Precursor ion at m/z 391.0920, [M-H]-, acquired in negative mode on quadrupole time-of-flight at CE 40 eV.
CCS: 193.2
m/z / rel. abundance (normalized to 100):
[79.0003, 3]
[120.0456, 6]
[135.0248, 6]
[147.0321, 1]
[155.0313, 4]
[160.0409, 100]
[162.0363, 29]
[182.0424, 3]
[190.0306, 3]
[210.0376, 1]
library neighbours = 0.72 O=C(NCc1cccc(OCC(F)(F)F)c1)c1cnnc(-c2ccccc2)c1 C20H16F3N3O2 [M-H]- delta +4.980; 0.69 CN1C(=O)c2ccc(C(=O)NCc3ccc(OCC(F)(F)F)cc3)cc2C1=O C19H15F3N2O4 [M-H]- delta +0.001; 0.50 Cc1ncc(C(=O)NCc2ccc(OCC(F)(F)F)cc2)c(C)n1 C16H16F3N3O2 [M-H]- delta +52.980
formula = C19H15F3N2O4
smiles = CN1C(=O)c2ccc(C(=O)NCc3cccc(OCC(F)(F)F)c3)cc2C1=O
name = 2-methyl-1,3-dioxo-N-{[3-(2,2,2-trifluoroethoxy)phenyl]methyl}-2,3-dihydro-1H-isoindole-5-carboxamide
